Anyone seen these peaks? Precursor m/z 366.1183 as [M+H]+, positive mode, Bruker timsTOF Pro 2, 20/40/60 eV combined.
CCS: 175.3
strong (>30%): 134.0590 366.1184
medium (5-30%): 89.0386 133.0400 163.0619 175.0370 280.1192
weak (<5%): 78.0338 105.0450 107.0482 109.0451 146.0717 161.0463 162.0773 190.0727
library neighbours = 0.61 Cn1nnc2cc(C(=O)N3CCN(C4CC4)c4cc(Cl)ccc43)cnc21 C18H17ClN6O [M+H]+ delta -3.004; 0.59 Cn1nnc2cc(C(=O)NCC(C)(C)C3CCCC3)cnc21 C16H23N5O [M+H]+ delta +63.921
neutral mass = 365.1100
formula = C16H14F3N5O2
fragments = 175.0370 C8H6F3O+, 134.0590 C8H8NO+, 89.0386 C7H5+
diagnostic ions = 107.0482 = hydroxybenzyl
rdbe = 11
groups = amide, benzene ring, pyridine, trifluoromethyl
smiles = c12cc(C(=O)N(C)Cc3ccc(OC(F)(F)F)cc3)cnc1n(C)nn2
